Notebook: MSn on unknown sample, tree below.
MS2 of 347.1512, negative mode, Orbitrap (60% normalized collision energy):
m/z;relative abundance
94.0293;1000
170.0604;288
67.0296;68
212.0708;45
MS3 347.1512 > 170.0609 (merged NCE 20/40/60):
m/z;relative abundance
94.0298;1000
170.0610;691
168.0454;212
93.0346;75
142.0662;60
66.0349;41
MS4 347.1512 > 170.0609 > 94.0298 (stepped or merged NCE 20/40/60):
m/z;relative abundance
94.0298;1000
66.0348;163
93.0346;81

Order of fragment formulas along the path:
C20H19N4O2- -(C9H11N3O)-> C11H8NO- -(C6H4)-> C5H4NO-
Adduct: [M-H]-
Formula: C20H20N4O2
Smiles: O=C(NC1CC(Cn2cccn2)C1)c1ccc(Oc2cccnc2)cc1
